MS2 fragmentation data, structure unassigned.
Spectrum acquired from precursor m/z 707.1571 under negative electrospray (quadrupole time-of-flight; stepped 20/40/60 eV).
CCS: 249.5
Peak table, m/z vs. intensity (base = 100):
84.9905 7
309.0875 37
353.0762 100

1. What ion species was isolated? [2M-H]-
2. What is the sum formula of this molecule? C16H13F3N2O4
3. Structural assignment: CN(Cc1ccc(OC(F)(F)F)cc1)C(=O)c1ccc(C(=O)O)nc1
